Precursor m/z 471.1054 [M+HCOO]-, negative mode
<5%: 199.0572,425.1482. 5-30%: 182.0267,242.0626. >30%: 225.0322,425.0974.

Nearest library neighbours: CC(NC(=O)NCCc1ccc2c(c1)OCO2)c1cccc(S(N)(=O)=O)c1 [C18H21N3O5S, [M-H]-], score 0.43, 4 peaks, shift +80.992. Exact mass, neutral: 426.1072. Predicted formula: C22H22N2O3S2. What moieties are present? amide; sulfonamide; thioether; benzene ring. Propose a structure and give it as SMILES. c1(C(Sc2ccccc2)C(=O)NCCc2ccc(S(N)(=O)=O)cc2)ccccc1. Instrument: Orbitrap ID-X. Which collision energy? 15% (normalized).
